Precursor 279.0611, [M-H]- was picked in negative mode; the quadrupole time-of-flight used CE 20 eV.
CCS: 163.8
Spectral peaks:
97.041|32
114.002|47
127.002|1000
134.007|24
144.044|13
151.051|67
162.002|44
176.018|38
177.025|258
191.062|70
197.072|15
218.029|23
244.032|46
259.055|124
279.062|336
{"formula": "C13H13FN2O2S", "smiles": "Cc1cc(NC(=O)C(C)Sc2ccccc2F)on1"}
